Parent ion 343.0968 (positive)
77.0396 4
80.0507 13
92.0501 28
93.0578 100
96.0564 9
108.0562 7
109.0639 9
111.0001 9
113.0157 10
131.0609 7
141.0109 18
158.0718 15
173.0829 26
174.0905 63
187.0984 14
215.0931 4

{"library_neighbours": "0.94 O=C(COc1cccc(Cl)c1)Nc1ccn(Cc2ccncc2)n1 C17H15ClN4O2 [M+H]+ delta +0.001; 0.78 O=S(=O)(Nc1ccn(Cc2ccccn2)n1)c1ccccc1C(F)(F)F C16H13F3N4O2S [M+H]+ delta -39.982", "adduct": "[M+H]+", "formula": "C17H15ClN4O2", "precursor_ion": "C17H16ClN4O2+", "groups": "amide, benzene ring, pyridine, pyrazole, aryl chloride", "smiles": "O=C(COc1ccc(Cl)cc1)Nc1ccn(Cc2ccncc2)n1", "instrument": "Bruker timsTOF Pro 2", "collision_energy": "40 eV", "ccs": "173.5"}
